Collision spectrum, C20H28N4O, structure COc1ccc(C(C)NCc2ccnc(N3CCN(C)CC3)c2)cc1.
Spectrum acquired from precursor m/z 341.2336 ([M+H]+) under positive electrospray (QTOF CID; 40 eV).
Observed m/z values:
135.081 : 100
121.076 : 33
237.079 : 15
105.070 : 10
209.085 : 10
147.092 : 6
284.175 : 6
109.076 : 5
150.103 : 5
126.011 : 5
239.076 : 4
82.065 : 3
120.058 : 2
219.070 : 2
148.091 : 2
Ion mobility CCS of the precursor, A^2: 180.1
